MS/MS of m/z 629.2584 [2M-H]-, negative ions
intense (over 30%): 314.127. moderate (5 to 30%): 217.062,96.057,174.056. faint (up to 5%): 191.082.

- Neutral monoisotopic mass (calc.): 315.1331
- What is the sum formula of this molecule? C15H17N5O3
- What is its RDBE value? 10
- Structure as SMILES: CC(NC(=O)NCc1cc[nH]n1)c1ccc2c(c1)NC(=O)CO2
- Which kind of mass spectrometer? Bruker timsTOF Pro 2
- CE: 20/40/60 eV combined
- CCS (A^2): 229.5
